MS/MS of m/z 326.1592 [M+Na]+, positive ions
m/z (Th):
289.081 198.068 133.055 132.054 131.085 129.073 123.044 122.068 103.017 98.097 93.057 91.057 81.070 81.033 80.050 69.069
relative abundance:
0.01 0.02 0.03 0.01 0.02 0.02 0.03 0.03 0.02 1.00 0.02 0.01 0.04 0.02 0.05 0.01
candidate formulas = C15H21N5O2 (+1.5 ppm), C15H29NOS2 (+3.0 ppm), C13H26N3O3P (-4.0 ppm), C10H21F4N5O (+5.8 ppm); 14 CHNOPSFCl formulas within 10 ppm
formula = C15H21N5O2
rdbe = 8
groups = amide, pyrazole
name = 1-{2-[5-(1-methyl-1H-pyrazol-4-yl)-1,2,4-oxadiazol-3-yl]azepan-1-yl}propan-1-one
smiles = CCC(=O)N1CCCCCC1c1noc(-c2cnn(C)c2)n1
instrument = Bruker timsTOF Pro 2
collision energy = 60 eV
ccs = 185.4
